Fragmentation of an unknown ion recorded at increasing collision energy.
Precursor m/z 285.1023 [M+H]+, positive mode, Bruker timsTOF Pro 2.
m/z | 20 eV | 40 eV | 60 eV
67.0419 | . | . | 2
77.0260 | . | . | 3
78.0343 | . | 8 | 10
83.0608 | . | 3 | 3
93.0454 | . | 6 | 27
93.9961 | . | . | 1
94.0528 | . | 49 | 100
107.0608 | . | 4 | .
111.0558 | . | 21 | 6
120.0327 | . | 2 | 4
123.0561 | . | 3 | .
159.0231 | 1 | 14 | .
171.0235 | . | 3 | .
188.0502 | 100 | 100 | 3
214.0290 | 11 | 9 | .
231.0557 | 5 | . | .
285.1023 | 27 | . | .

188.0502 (C6H10N3O2S+) rules the low-energy spectrum, and 94.0528 (C5H6N2+) rules the high-energy one.
FRAGMENTS	214.0290 C7H8N3O3S+; 188.0502 C6H10N3O2S+; 159.0231 C5H7N2O2S+; 111.0558 C5H7N2O+; 94.0528 C5H6N2+; 93.0454 C5H5N2+
FORMULA	C11H16N4O3S
SMILES	CNS(=O)(=O)c1ccc(NC(=O)NC2CCC2)nc1
